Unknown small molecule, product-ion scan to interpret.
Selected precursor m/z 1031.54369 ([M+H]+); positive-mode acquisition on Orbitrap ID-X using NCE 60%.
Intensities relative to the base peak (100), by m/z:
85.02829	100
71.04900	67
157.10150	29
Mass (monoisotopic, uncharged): 1030.5349. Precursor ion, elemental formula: C51H83O21+. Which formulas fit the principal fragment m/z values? 85.02829 C4H5O2+, 71.04900 C4H7O+. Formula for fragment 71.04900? C4H7O+. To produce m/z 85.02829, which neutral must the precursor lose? C47H78O19. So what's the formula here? C51H82O21. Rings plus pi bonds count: 11. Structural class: Steroids and steroid derivatives / Steroidal glycosides. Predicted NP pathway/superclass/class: Terpenoids > Steroids > Furostane steroids. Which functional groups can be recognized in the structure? alcohol; glycoside; steroid-type tetracycle. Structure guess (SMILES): CC1=C(CCC(C)COC2OC(CO)C(O)C(O)C2O)OC2CC3C4CC=C5CC(OC6OC(CO)C(OC7OC(C)C(O)C(O)C7O)C(O)C6OC6OC(C)C(O)C(O)C6O)CCC5(C)C4CCC3(C)C12. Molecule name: Pseudoprotodioscin.
